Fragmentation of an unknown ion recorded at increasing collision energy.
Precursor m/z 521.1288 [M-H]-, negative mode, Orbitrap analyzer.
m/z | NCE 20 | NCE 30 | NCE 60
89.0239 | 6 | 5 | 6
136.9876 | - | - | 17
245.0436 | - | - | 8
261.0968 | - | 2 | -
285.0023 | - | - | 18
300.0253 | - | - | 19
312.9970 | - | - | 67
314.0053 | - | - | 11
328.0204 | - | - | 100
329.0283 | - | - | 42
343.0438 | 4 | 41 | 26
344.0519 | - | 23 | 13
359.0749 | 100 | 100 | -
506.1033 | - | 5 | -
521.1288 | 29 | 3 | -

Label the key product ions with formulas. 359.0749 C18H15O8-; 344.0519 C17H12O8-; 343.0438 C17H11O8-; 300.0253 C15H8O7-. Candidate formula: C24H26O13. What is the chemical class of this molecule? Isoflavonoid O-glycosides. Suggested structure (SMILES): COc1cc(OC)c(-c2coc3cc(OC4OC(CO)C(O)C(O)C4O)c(OC)c(O)c3c2=O)cc1O.
